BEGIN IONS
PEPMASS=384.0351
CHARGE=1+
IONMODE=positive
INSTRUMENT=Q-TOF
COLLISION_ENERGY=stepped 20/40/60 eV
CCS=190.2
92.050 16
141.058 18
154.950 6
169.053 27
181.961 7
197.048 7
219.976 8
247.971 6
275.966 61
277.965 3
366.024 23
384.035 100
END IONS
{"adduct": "[M+H]+", "formula": "C18H14BrN3O2", "smiles": "Cc1cccc(NC(=O)c2ccc(Oc3ccc(Br)cc3)nc2)n1"}
